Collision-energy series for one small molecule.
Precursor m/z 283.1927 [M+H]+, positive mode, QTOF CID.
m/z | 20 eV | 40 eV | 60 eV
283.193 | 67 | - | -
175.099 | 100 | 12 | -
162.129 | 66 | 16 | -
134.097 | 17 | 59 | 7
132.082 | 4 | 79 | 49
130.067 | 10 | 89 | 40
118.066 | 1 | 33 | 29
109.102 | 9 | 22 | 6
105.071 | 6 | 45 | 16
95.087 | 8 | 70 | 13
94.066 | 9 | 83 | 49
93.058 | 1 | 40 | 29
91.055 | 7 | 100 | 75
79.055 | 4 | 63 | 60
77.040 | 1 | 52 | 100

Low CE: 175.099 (C9H11N4+) most intense. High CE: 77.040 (C6H5+) most intense.
{"formula": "C17H22N4", "smiles": "c1ccc(-n2cc(CNC3CCC4(CC3)CC4)nn2)cc1", "name": "N-[(1-phenyl-1H-1,2,3-triazol-4-yl)methyl]spiro[2.5]octan-6-amine"}
